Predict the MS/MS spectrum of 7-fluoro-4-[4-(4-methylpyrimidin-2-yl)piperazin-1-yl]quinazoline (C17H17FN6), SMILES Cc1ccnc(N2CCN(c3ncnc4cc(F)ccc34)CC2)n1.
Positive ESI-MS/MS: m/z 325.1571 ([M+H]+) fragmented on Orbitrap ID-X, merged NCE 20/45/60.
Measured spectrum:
111.0552	6
136.0868	9	C7H10N3+
147.0790	6
162.1025	59	C9H12N3+
163.0666	20
163.0978	6	C8H11N4+
190.0774	38	C10H9FN3+
325.1572	100	C17H18FN6+
